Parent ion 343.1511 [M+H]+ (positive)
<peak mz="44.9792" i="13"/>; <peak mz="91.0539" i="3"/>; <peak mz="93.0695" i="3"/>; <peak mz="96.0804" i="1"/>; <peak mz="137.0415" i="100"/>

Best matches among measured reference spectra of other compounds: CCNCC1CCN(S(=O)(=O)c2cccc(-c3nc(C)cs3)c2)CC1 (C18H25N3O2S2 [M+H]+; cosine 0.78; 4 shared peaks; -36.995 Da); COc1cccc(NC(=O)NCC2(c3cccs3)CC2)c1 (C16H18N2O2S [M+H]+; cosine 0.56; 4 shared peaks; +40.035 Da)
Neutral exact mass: 342.1436
Composition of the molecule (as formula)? C16H26N2O2S2
Proposed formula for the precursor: C16H27N2O2S2+
RDBE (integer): 5
Inferred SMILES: C(c1ccccc1SC)N1CCC(CNS(=O)(=O)CC)CC1
Instrument: Orbitrap ID-X
Collision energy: NCE 45
